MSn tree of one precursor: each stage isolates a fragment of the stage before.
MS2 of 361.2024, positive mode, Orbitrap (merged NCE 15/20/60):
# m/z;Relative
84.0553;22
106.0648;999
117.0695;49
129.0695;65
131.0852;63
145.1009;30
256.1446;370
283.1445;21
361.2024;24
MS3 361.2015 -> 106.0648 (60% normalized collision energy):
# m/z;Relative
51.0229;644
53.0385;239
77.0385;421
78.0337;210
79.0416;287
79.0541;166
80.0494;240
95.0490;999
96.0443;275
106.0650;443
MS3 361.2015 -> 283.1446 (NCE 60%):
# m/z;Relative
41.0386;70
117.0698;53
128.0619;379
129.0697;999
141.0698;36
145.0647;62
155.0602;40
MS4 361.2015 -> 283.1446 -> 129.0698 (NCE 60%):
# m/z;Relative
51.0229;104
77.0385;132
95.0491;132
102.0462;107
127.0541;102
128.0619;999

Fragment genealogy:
C22H25N4O+ -(C15H17N3O)-> C7H8N+
1. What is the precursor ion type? [M+H]+
2. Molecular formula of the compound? C22H24N4O
3. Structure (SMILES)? n1ccc(CCn2ccc(NC(=O)C3(c4ccccc4C)CCC3)n2)cc1
